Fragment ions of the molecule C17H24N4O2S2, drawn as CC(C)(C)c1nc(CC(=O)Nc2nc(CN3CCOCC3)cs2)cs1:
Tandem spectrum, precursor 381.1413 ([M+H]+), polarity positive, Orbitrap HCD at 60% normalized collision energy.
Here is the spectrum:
57.0697 <5>
98.0057 <16>
113.0166 <10>
116.0162 <3>
154.0686 <100>
182.0639 <7>
